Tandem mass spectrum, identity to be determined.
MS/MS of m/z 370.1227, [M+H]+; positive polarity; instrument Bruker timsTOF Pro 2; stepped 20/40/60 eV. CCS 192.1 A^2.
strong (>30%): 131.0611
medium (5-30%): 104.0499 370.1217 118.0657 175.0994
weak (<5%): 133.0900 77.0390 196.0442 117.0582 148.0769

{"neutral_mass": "369.1147", "fragments": "131.0611 C8H7N2+, 118.0657 C8H8N+, 104.0499 C7H6N+", "formula": "C19H19N3O3S", "rdbe": "12", "groups": "amide, aniline nitrogen, sulfonamide, benzene ring, indole", "smiles": "O=S(=O)(Nc1ccc2[nH]ccc2c1)c1ccc2c(c1)CC(C)N2C(C)=O", "name": "1-acetyl-N-(1H-indol-5-yl)-2-methyl-2,3-dihydro-1H-indole-5-sulfonamide"}
